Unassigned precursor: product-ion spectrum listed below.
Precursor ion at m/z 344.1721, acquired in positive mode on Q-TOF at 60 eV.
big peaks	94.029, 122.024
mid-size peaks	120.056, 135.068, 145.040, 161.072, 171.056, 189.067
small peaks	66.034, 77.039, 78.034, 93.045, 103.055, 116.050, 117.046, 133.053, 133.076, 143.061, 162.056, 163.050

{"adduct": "[M+H]+", "neutral_mass": "343.1644", "precursor_ion": "C17H22N5O3+", "fragments": "189.067 C10H9N2O2+; 171.056 C10H7N2O+; 161.072 C9H9N2O+; 145.040 C8H5N2O+; 135.068 C6H7N4+; 122.024 C6H4NO2+; 120.056 C6H6N3+; 94.029 C5H4NO+", "formula": "C17H21N5O3", "rdbe": "10", "groups": "amide, methoxy, pyridine, pyrrolidine", "smiles": "COC1CC(c2ncn[nH]2)N(C(=O)c2ccnc(OC3CCC3)c2)C1"}
